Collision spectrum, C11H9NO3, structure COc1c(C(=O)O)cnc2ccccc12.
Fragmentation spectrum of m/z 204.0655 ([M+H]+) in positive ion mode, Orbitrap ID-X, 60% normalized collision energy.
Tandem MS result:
89.0383,34 116.0492,100 117.0571,13 128.0492,22 134.0599,3 144.0442,27 145.0521,4 172.0395,5 190.0499,12
